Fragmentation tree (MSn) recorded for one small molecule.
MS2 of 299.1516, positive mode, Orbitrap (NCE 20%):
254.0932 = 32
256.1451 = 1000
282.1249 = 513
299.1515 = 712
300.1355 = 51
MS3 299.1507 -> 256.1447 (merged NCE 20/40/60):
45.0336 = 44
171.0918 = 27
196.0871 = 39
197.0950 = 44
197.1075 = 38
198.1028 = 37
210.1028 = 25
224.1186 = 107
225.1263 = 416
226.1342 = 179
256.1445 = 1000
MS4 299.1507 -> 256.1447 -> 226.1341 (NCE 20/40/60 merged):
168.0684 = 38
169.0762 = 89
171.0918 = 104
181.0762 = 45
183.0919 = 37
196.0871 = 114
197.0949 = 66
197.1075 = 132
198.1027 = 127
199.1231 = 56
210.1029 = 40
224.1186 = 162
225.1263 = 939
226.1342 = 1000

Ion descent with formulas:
C16H19N4O2+ -(CHNO)-> C15H18N3O+ -(CH2O)-> C14H16N3+
Question: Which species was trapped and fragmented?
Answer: [M+H]+
Question: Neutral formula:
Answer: C16H18N4O2
Question: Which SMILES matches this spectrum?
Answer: COCc1cncc(-c2cnc3c(c2)CCCN3C(N)=O)c1
Question: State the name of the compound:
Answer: 6-)5-(methoxymethyl)pyridin-3-yl(-3,4-dihydro-2H-1,8-naphthyridine-1-carboxamide
